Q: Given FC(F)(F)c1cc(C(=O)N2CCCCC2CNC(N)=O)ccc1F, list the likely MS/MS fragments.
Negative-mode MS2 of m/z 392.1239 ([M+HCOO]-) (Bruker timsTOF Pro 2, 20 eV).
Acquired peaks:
[moz=139.0874 intensity=3 ion=C7H11N2O- / moz=163.0171 intensity=80 ion=C7H3F4- / moz=182.0926 intensity=6 ion=C8H12N3O2- / moz=303.1120 intensity=14 ion=C14H15F4N2O- / moz=346.1175 intensity=49 ion=C15H16F4N3O2- / moz=392.1234 intensity=100]
CCS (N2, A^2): 183.4
